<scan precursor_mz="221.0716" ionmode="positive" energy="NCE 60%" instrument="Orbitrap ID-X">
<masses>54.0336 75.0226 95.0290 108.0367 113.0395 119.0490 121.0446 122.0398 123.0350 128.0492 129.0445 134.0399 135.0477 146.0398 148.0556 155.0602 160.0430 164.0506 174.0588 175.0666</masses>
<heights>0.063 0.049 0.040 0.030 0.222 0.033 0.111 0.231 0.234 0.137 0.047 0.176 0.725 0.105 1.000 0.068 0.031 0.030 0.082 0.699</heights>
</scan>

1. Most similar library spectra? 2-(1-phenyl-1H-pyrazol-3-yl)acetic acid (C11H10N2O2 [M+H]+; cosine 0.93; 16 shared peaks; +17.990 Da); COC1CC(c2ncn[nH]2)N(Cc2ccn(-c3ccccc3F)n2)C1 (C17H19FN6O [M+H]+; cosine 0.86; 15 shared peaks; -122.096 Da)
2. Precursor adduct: [M+H]+
3. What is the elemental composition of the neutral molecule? C11H9FN2O2
4. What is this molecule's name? 2-[1-(4-fluorophenyl)-1H-pyrazol-3-yl]acetic acid
5. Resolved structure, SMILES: O=C(O)Cc1ccn(-c2ccc(F)cc2)n1
